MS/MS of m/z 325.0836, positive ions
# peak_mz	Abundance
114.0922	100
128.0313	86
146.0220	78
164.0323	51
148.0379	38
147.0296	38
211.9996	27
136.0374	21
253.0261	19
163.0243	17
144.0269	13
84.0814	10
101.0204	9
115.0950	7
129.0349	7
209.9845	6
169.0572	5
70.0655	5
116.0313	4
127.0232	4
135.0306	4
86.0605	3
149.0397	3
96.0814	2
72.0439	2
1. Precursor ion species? [M+H]+
2. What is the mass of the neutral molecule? 324.0755
3. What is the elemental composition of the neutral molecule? C12H15F3N2O3S
4. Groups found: sulfonamide, pyridine, trifluoromethyl
5. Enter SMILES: CC1CCOCCN1S(=O)(=O)c1ccc(C(F)(F)F)nc1
6. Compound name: 5-methyl-4-{[6-(trifluoromethyl)pyridin-3-yl]sulfonyl}-1,4-oxazepane
7. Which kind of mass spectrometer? Bruker timsTOF Pro 2
8. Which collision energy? 40 eV
9. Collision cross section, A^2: 163.2
